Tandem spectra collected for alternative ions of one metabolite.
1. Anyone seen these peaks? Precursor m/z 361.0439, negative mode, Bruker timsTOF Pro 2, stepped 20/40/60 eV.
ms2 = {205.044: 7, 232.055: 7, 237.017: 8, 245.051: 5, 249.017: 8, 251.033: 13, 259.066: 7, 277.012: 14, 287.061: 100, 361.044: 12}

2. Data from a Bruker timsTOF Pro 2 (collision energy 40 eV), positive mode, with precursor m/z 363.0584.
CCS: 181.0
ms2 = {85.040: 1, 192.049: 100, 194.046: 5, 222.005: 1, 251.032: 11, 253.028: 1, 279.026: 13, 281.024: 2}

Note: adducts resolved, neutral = 362.0512 from 361.0439 as [M-H]-; 362.0511 from 363.0584 as [M+H]+.
1. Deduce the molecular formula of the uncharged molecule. C15H14N4O3S2
2. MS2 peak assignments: from the [M+H]+ precursor, 279.026 C12H11N2O2S2+, 251.032 C11H11N2OS2+
3. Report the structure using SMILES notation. O=C(CSc1nc2sc3c(c2c(=O)[nH]1)CCCC3)Nc1ccon1
